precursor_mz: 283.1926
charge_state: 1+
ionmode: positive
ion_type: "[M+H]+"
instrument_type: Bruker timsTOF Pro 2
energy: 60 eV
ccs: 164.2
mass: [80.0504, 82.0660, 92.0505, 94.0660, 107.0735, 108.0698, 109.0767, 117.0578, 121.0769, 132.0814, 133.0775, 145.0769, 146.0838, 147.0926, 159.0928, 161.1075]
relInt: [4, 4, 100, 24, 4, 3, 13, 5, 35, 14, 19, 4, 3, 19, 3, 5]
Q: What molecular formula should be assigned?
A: C17H22N4
Q: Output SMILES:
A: Cc1ccnc(NCC2CCN(Cc3cccnc3)C2)c1
